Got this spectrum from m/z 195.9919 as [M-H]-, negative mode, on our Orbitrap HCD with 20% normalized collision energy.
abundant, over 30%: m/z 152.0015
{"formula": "C7H4ClN3O2", "fragments": "152.0015 C6H3ClN3-", "groups": "carboxylic acid; imidazole; pyrimidine; aryl chloride", "smiles": "O=C(O)c1cnc2ncc(Cl)cn12"}
